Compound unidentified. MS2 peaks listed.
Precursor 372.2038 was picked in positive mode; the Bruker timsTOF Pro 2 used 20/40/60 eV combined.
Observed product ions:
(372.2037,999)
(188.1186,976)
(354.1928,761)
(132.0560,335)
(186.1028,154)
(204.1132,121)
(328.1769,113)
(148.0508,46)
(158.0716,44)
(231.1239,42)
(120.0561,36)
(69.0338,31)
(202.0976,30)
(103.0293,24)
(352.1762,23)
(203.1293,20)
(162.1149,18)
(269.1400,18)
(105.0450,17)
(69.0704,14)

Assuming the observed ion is [M+H]+, M is 372.2038 - 1.0073 = 371.1965 Da.
My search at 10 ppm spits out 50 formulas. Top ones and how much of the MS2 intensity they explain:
C19H25N5O3 +2.1 ppm, 99%
C17H30N3O4P -2.3 ppm, 92%
C19H33NO2S2 +3.4 ppm, 90%
C13H26N9O2P +4.9 ppm, 100%
C14H23F2N9O -7.6 ppm, 99%
Coverage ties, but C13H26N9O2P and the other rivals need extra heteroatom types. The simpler C19H25N5O3 is right (+2.1 ppm; RDBE 10).
Product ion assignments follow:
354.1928 C19H24N5O2+, loss of water (H2O)
328.1769 C17H22N5O2+, loss of C2H4O
231.1239 C12H15N4O+, loss of C7H11NO2
158.0716 C9H8N3+, loss of C10H18N2O3
148.0508 C7H6N3O+, loss of C12H20N2O2
132.0560 C7H6N3+, loss of C12H20N2O3
120.0561 C6H6N3+, loss of C13H20N2O3
69.0338 C4H5O+, loss of C15H21N5O2
Fragment-to-structure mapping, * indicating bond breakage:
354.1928 *C(C)C(NC(=O)C1CC1)c1nc(-c2ccnc(N3CCCCC3)c2)no1
328.1769 *C(NC(=O)C1CC1)c1nc(-c2ccnc(N3CCCCC3)c2)no1
231.1239 *c1nc(-c2ccnc(N3CCCCC3)c2)no1
148.0508 *c1cc(-c2noc(*)n2)ccn1
These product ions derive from CC(O)C(NC(=O)C1CC1)c1nc(-c2ccnc(N3CCCCC3)c2)no1, molecular formula C19H25N5O3.
